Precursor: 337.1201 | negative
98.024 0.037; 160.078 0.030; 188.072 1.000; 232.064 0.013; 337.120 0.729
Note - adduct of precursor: [M-H]-
Deduce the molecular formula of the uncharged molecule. C19H18N2O4
Annotate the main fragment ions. 188.072 C11H10NO2-, 160.078 C10H10NO-, 98.024 C4H4NO2-
What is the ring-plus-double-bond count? 12
Translate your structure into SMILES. O=C(O)c1ccc(CNC(=O)C2CC(=O)N(c3ccccc3)C2)cc1
Instrument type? Bruker timsTOF Pro 2
CE: 20 eV
CCS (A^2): 190.2
